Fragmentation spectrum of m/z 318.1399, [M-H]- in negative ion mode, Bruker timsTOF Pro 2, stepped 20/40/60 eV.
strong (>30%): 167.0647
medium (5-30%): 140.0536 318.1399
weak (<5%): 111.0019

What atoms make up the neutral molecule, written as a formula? C15H21N5OS
Tentative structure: CC(C)n1ccc(NC(=O)Nc2nc3c(s2)CCC3(C)C)n1
